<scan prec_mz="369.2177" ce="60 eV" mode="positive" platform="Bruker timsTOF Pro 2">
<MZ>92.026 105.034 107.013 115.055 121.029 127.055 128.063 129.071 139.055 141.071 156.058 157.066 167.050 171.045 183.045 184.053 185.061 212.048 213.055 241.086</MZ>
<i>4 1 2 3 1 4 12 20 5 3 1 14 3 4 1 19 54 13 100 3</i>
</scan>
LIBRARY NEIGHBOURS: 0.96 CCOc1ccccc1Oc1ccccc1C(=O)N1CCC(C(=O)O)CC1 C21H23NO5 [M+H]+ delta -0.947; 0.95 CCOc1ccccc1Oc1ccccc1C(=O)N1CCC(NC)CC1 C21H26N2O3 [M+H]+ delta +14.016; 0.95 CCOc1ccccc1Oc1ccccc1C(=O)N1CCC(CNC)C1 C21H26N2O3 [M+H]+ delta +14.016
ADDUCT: [M+H]+
NEUTRAL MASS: 368.2100
CANDIDATE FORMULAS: C22H28N2O3 (+1.2 ppm), C20H30F2N2S (+1.8 ppm), C14H33ClN6OS (-5.7 ppm), C17H34FO5P (-6.4 ppm), C14H29FN4O6 (+9.0 ppm); 47 CHNOPSFCl formulas within 10 ppm
FORMULA: C22H28N2O3
FRAGMENTS: 241.086 C15H13O3+; 213.055 C13H9O3+; 185.061 C12H9O2+; 184.053 C12H8O2+; 171.045 C11H7O2+; 157.066 C11H9O+; 139.055 C11H7+; 92.026 C6H4O+
SMILES: CCOc1ccccc1Oc1ccccc1C(=O)N1CCCC(CNC)C1
